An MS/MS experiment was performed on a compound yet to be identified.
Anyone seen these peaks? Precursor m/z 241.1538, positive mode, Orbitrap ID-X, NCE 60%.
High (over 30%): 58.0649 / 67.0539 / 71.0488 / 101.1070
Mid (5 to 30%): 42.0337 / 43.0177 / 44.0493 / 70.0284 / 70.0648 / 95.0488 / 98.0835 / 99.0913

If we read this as [M+H]+, the neutral should be 241.1538 - 1.0073 = 240.1465 Da.
Within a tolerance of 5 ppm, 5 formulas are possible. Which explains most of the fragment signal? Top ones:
C7H21ClN6O -0.1 ppm, 39%
C6H21N6O2P +0.7 ppm, 70%
C10H22F2N2S -2.7 ppm, 53%
C12H20N2O3 -3.6 ppm, 100%
Since C12H20N2O3 explains more fragment intensity than any rival, it was chosen (-3.6 ppm, RDBE 4).
Fragment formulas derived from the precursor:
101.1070 C5H13N2+, loss of C7H8O3
99.0913 C5H11N2+, loss of C7H10O3
98.0835 C5H10N2+, loss of C7H11O3
95.0488 C6H7O+, loss of C6H14N2O2
71.0488 C4H7O+, loss of C8H14N2O2
70.0284 C3H4NO+, loss of C9H17NO2
67.0539 C5H7+, loss of C7H14N2O3
58.0649 C3H8N+, loss of C9H13NO3
43.0177 C2H3O+, loss of C10H18N2O2
Cleaved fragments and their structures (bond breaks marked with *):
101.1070 *N1CCN(C)CC1
99.0913 *N1CCN(C)CC1
98.0835 *N1CCN(C)CC1
67.0539 *C1C(*)C1(C)C
So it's CN1CCN(C(=O)C2C(C(=O)O)C2(C)C)CC1, which fits C12H20N2O3.
